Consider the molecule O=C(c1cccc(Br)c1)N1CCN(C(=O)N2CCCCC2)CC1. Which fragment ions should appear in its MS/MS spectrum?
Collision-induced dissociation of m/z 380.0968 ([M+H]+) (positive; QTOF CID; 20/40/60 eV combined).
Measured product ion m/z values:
- strong (>30%): 112.0761 [C6H10NO+]
- medium (5-30%): 69.0702 [C5H9+] 154.9493 [C6H4Br+] 182.9442 [C7H4BrO+] 380.0966 [C17H23BrN3O2+]
- weak (<5%): 84.0806 [C5H10N+]
Ion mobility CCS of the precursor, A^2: 177.3
